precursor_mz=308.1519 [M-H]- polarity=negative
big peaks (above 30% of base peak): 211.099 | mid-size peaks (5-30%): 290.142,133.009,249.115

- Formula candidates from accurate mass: C9H21ClFN9 (-0.2 ppm), C17H19N5O (+0.7 ppm), C9H20F5N5O (+1.2 ppm), C14H28FNOS2 (-1.5 ppm), C14H20FN5O2 (-3.0 ppm); 10 CHNOPSFCl formulas within 5 ppm
- Write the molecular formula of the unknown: C17H19N5O
- Key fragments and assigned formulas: 290.142 C17H16N5-; 249.115 C15H13N4-; 211.099 C12H11N4-
- Candidate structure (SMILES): CC1=NOC(CNc2nc(-c3cccnc3)nc3c2CCC3)C1
- Which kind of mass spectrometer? Orbitrap ID-X
- Which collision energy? 30% (normalized)
